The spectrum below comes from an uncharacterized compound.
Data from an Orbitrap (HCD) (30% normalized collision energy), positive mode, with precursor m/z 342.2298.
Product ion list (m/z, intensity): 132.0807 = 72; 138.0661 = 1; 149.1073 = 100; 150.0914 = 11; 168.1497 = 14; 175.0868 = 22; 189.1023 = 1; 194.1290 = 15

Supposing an [M+H]+ ion, M works out to 342.2298 - 1.0073 = 341.2225 Da.
5 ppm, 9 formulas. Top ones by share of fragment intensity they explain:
C16H28FN5O2 -0.5 ppm, 90%
C17H32N3O2P -2.0 ppm, 90%
C18H32ClN3O -2.5 ppm, 60%
C19H27N5O +2.8 ppm, 100%
Of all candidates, C19H27N5O explains the product ions best (+2.8 ppm, RDBE 9).
Annotated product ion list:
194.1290 C10H16N3O+, loss of C9H12N2
175.0868 C10H11N2O+, loss of C9H17N3
168.1497 C9H18N3+, loss of C10H10N2O
149.1073 C9H13N2+, loss of C10H15N3O
132.0807 C9H10N+, loss of C10H18N4O
Parts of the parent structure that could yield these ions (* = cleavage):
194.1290 *C(=O)Nc1cnn(CC(C)C)c1CC
175.0868 *C(=O)NC1CCCc2cccnc21
168.1497 *Nc1cnn(CC(C)C)c1CC
132.0807 *C1CCCc2cccnc21
Identified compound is 3-[5-ethyl-1-(2-methylpropyl)-1H-pyrazol-4-yl]-1-[(8S)-5,6,7,8-tetrahydroquinolin-8-yl]urea; C19H27N5O; CCc1c(NC(=O)NC2CCCc3cccnc32)cnn1CC(C)C
Similar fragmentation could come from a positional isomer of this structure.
